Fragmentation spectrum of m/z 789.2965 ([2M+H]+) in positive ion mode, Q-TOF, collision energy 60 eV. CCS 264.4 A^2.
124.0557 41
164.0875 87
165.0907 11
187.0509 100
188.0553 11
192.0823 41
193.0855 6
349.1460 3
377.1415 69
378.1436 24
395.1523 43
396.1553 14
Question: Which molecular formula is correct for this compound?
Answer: C21H19FN4O3
Question: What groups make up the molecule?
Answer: amide; lactam; benzene ring; aryl fluoride
Question: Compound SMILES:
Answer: Cc1nnc(-c2cccc(C(=O)NC3CCCN(c4ccccc4F)C3=O)c2)o1
